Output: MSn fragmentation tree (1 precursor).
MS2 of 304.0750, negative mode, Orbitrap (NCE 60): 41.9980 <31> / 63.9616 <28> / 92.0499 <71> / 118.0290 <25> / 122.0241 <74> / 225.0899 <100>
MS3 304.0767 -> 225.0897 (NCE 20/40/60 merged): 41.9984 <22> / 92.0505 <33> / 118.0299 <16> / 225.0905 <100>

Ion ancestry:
C14H14N3O3S- -(CH3O2S)-> C13H11N3O-
- Identify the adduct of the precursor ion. [M-H]-
- Composition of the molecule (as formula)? C14H15N3O3S
- Give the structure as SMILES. Cc1cc(C)nc(C(=O)Nc2ccc(S(C)(=O)=O)cc2)n1
